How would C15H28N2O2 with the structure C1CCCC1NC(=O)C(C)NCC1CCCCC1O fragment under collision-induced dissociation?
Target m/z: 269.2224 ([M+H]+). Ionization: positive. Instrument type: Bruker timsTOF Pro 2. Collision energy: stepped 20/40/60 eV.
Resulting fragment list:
**Tall** 95.086; 156.139; 269.223
**Medium** 67.055; 98.097; 138.128; 169.134; 251.212
**Short** 93.071
Ion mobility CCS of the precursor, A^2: 173.7
